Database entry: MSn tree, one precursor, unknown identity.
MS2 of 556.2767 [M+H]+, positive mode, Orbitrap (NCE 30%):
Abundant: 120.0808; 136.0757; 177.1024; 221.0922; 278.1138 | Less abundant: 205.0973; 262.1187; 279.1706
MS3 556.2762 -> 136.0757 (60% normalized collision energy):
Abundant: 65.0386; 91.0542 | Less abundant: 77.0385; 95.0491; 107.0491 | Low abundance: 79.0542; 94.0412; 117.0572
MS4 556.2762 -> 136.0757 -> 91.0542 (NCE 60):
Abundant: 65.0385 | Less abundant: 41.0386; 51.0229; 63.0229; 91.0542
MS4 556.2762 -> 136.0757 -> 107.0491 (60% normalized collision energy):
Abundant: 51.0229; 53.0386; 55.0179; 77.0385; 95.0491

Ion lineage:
C28H38N5O7+ -(C20H28N4O6)-> C8H10NO+ -(CH3NO)-> C7H7+
C28H38N5O7+ -(C20H28N4O6)-> C8H10NO+ -(CH3N)-> C7H7O+
{"formula": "C28H37N5O7", "name": "Leu-enkephalin", "smiles": "CC(C)CC(NC(=O)C(Cc1ccccc1)NC(=O)CNC(=O)CNC(=O)C(N)Cc1ccc(O)cc1)C(=O)O", "reported_from": "Mytilus edulis"}
